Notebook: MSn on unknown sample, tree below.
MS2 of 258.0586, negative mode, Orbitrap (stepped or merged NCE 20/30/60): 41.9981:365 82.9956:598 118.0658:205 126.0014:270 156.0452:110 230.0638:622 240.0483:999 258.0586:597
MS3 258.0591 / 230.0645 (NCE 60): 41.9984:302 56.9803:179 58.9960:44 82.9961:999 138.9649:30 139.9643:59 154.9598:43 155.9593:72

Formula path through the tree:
C14H12NO2S-, minus CO gives C13H12NOS-
- Which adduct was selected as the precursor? [M-H]-
- From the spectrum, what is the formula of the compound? C14H13NO2S
- Which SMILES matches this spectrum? O=C(NC1c2ccccc2CC1O)c1ccsc1
